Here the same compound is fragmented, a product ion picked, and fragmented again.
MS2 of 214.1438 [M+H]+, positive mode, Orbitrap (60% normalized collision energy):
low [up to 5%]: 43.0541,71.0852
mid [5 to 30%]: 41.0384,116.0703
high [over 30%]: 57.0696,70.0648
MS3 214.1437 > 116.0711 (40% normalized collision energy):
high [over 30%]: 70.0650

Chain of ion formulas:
C11H20NO3+ -(C6H10O)-> C5H10NO2+
FORMULA	C11H19NO3
NAME	1-(3,3-dimethylbutanoyl)pyrrolidine-2-carboxylic acid
SMILES	CC(C)(C)CC(=O)N1CCCC1C(=O)O
